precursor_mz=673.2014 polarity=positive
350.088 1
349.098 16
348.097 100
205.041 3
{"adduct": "[2M+Na]+", "formula": "C15H17F2N3OS", "instrument": "Bruker timsTOF Pro 2", "collision_energy": "40 eV", "ccs": "239.2"}
